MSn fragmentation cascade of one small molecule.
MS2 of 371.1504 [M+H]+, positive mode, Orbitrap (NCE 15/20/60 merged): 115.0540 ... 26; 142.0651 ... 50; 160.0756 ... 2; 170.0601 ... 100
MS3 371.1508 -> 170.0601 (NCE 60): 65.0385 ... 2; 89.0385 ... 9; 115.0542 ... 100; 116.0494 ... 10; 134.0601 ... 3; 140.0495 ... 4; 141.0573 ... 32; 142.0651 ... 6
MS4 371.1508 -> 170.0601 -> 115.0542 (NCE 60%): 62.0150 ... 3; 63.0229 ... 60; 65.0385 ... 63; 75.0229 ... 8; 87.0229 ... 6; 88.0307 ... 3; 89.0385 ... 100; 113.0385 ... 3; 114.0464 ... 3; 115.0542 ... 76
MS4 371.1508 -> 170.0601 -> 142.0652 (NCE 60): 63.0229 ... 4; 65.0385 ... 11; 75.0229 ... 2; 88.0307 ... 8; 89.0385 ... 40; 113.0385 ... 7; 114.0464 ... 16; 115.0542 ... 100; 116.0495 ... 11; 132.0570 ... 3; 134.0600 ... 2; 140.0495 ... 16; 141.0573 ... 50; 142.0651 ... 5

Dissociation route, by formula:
C22H19N4O2+ -(C11H11N3O)-> C11H8NO+ -(C2HNO)-> C9H7+
C22H19N4O2+ -(C11H11N3O)-> C11H8NO+ -(CO)-> C10H8N+
Q: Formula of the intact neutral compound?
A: C22H18N4O2
Q: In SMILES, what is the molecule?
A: Cn1nc(-c2ccccc2NC(=O)c2ccc(-n3cccc3)cc2)ccc1=O
